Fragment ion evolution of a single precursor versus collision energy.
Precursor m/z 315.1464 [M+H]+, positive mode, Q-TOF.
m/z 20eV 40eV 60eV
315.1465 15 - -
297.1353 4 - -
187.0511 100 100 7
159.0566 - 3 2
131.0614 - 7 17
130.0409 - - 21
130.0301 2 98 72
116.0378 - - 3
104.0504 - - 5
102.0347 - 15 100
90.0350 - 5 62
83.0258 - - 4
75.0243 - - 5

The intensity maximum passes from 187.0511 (C10H7N2O2+) at low energy to 102.0347 (C7H4N+) at high energy.
FRAGMENTS	187.0511 C10H7N2O2+; 131.0614 C8H7N2+; 130.0301 C8H4NO+; 102.0347 C7H4N+; 90.0350 C6H4N+
FORMULA	C16H18N4O3
SMILES	Cc1noc(-c2ccccc2C(=O)NC2CCCCNC2=O)n1
